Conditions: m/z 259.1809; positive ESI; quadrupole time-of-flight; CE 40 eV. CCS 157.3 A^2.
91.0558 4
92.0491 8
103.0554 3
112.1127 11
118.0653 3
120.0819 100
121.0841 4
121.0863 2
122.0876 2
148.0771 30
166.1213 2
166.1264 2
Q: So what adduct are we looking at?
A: [M+H-H2O]+
Q: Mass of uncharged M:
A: 276.1838
Q: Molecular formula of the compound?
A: C16H24N2O2
Q: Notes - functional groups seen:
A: amide, alcohol, pyridine, pyrrolidine
Q: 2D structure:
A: CC(C)(O)C1CCCN1C(=O)CCCc1ccccn1
